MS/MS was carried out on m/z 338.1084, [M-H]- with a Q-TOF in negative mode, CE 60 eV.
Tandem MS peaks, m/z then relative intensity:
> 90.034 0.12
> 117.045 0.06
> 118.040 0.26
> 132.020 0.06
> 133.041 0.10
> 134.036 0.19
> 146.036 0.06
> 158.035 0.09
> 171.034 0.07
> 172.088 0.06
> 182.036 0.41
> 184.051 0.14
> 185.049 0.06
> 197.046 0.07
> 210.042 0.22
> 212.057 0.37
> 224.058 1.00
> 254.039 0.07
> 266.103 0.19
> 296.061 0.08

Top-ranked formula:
C17H17N5OS
Predicted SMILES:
Cc1csc(-c2cnc(C=Cc3ccnn3CC3CC3)[nH]c2=O)n1
